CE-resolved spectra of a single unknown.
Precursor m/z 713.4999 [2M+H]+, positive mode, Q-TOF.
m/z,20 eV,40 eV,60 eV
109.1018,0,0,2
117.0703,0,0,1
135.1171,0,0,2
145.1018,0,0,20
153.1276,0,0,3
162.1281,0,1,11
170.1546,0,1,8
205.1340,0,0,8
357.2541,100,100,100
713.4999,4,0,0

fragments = 357.2541 C22H33N2O2+; 162.1281 C11H16N+; 145.1018 C11H13+
formula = C22H32N2O2
smiles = O=C(NCCC1Cc2ccccc2C1)NC1CCC2(CCOCC2)CC1
name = 3-[2-(2,3-dihydro-1H-inden-2-yl)ethyl]-1-{3-oxaspiro[5.5]undecan-9-yl}urea
